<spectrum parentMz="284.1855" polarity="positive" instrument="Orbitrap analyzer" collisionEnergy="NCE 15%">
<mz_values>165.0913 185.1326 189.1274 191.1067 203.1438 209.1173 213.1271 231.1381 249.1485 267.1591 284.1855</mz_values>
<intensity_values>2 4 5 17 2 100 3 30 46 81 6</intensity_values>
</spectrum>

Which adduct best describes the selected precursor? [M+NH4]+
Proposed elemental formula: C15H22O4
Which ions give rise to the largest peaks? 267.1591 C15H23O4+; 249.1485 C15H21O3+; 209.1173 C12H17O3+
Identify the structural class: Alcohols and polyols
npclassifier: Terpenoids > Sesquiterpenoids > Iphionane sesquiterpenoids
Tentative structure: C=C(C(=O)O)C1CCC2(C)CCC(O)C2(C(C)=O)C1
Record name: Cyperanic acid
Organism(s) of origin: Dittrichia viscosa
